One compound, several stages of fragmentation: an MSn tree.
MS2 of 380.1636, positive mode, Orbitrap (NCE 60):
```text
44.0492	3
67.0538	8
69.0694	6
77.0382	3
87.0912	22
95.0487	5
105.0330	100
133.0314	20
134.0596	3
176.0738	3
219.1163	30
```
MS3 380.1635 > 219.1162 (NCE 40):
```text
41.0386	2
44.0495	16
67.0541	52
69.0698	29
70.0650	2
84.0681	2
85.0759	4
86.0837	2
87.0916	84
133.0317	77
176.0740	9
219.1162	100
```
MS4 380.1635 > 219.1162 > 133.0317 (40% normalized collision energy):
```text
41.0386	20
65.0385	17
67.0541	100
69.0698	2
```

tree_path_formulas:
C18H26N3O4S+ -(C9H7NO2)-> C9H19N2O2S+ -(C4H10N2)-> C5H9O2S+
PRECURSOR_TYPE: [M+H]+. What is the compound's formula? C18H25N3O4S. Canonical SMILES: C1CN(C(=O)CNC(=O)c2ccccc2)CCN1C1CCS(=O)(=O)CC1.
